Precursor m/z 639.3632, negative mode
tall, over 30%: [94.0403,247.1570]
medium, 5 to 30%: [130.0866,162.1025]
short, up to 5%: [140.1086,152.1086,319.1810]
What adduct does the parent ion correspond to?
[2M-H]-
Monoisotopic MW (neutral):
320.1848
Neutral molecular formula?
C16H24N4O3
Equivalents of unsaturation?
7
Identify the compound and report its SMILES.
C1CN(c2cnccn2)CCC1C(=O)N(CCC(=O)O)C(C)C
Q: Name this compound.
3-[N-(propan-2-yl)-1-[1-(pyrazin-2-yl)piperidin-4-yl]formamido]propanoic acid
Instrument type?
Bruker timsTOF Pro 2
Energy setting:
60 eV
Collision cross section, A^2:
258.8
